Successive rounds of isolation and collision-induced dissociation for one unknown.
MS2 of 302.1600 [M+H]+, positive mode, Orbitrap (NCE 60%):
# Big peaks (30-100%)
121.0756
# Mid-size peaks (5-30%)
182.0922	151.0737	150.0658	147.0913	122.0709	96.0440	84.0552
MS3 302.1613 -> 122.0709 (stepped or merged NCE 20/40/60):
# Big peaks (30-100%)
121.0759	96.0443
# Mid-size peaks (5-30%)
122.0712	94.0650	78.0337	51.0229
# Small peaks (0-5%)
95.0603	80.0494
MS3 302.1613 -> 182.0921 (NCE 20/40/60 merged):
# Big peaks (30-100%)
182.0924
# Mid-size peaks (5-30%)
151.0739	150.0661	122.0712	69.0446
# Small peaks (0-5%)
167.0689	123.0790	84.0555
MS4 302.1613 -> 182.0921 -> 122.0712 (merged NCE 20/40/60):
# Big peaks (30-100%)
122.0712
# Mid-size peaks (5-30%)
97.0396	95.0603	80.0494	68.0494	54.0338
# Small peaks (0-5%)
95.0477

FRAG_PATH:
C15H20N5O2+ -(C9H12N2O2)-> C6H8N3+
C15H20N5O2+ -(C7H8N2)-> C8H12N3O2+ -(C2H4O2)-> C6H8N3+
Question: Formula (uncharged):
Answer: C15H19N5O2
Question: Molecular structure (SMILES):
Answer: COCc1cc(=O)nc(N2CCN(c3ccccn3)CC2)[nH]1
